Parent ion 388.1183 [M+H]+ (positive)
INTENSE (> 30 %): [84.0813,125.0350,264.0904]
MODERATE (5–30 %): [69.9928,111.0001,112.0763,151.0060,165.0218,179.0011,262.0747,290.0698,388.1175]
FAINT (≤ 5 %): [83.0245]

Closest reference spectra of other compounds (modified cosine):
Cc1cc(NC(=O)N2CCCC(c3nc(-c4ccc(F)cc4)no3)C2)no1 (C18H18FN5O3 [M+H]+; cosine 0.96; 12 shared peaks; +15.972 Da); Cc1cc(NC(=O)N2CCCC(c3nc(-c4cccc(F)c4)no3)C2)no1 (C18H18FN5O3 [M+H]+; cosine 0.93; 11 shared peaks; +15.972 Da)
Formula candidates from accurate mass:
C18H18ClN5O3 (+3.1 ppm), C27H17NS (+7.4 ppm), C18H21Cl2F2N3 (+7.7 ppm); 132 CHNOPSFCl formulas within 10 ppm
Formula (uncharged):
C18H18ClN5O3
Can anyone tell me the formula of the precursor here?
C18H19ClN5O3+
Translate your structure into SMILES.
c1(-c2noc(C3CCCN(C(=O)Nc4cc(C)on4)C3)n2)ccc(Cl)cc1
What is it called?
3-[3-(4-chlorophenyl)-1,2,4-oxadiazol-5-yl]-N-(5-methyl-1,2-oxazol-3-yl)piperidine-1-carboxamide
Which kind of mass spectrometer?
Bruker timsTOF Pro 2
CE:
20/40/60 eV combined
CCS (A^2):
183.6
